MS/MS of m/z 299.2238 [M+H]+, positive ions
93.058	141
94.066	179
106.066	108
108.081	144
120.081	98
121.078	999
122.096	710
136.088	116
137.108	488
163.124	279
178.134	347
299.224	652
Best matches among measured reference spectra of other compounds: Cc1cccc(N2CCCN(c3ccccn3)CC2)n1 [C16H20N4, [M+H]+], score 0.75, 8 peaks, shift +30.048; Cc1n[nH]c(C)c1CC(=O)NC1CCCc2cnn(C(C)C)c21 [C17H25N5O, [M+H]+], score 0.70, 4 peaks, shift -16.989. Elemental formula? C18H26N4. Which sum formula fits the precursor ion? C18H27N4+. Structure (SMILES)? CCc1ccc(CNC2CCCc3cnn(C(C)C)c32)cn1. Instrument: Bruker timsTOF Pro 2. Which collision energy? stepped 20/40/60 eV. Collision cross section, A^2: 168.7.
